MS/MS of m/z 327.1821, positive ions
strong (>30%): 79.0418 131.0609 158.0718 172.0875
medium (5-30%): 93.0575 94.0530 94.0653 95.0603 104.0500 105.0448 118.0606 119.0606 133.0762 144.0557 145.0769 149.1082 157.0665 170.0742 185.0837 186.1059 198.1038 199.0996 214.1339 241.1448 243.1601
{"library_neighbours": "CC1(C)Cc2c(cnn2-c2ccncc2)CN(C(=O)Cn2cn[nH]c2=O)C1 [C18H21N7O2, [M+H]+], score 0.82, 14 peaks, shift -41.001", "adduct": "[M+H]+", "neutral_mass": "326.1743", "formula": "C18H22N4O2", "precursor_ion": "C18H23N4O2+", "smiles": "C1N(C(=O)C(O)C=C)Cc2cnn(-c3ccncc3)c2CC1(C)C", "instrument": "Bruker timsTOF Pro 2", "collision_energy": "60 eV", "ccs": "184.2"}
